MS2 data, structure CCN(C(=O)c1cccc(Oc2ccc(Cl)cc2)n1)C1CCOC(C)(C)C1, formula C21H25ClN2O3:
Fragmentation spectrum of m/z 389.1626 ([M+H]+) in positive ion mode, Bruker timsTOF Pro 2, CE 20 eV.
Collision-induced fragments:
strong (>30%): 113.097 277.075
medium (5-30%): 83.086 95.086 333.101 389.164
weak (<5%): 259.064 315.091
